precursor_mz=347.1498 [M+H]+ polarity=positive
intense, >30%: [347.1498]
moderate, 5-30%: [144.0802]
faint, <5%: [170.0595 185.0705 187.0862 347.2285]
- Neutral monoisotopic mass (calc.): 346.1430
- Molecular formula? C20H18N4O2
- SMILES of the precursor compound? CC(=O)Nc1ccc(C=NNC(=O)c2cc3ccccc3nc2C)cc1
- MS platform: Orbitrap ID-X
- Collision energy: NCE 20%
